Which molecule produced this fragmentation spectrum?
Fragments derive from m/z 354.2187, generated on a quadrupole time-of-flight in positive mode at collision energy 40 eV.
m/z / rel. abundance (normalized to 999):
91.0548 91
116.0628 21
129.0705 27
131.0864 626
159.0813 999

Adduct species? [M+H]+
Give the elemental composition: C21H27N3O2
Compound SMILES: CC(C)c1nc(C2CCCN(C(=O)c3cccc4c3CCCC4)C2)no1
